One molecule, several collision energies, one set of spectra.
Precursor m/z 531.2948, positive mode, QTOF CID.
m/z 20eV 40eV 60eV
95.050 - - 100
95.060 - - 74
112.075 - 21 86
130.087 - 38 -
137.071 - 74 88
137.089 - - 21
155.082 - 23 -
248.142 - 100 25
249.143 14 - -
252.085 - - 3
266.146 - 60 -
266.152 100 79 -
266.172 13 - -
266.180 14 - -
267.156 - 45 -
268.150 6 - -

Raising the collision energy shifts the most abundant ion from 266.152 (C13H20N3O3+) to 95.050 (C6H7O+).
{"adduct": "[2M+H]+", "formula": "C13H19N3O3", "smiles": "Cn1cc(CCC(=O)NC2CCCC2C(=O)O)cn1"}
